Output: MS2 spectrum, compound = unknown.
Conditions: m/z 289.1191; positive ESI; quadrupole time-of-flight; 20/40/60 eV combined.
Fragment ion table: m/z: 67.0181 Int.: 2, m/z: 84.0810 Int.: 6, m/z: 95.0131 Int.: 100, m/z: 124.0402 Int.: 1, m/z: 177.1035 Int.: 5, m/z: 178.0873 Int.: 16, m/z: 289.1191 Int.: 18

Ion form [M+H]+; neutral M computed as 289.1191 - 1.0073 = 288.1118.
The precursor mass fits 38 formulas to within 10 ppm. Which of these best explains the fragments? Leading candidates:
C8H16N8O2S +0.5 ppm, 100%
C12H17FN2O5 -1.1 ppm, 100%
C15H16N2O4 +2.8 ppm, 100%
C13H13FN6O -5.8 ppm, 100%
Coverage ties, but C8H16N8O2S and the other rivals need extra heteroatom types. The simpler C15H16N2O4 is right (+2.8 ppm; RDBE 9).
Identify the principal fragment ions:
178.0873 C10H12NO2+, loss of C5H5NO2
177.1035 C10H13N2O+, loss of C5H4O3
95.0131 C5H3O2+, loss of C10H14N2O2
84.0810 C5H10N+, loss of C10H7NO4; tetrahydropyridinium (piperidine type)
Assign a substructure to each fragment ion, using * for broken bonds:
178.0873 *C1CCN(C(=O)c2ccoc2)CC1
84.0810 *C1CCN(*)CC1
Hit: N-[1-(furan-3-carbonyl)piperidin-4-yl]furan-3-carboxamide, C15H16N2O4, O=C(NC1CCN(C(=O)c2ccoc2)CC1)c1ccoc1
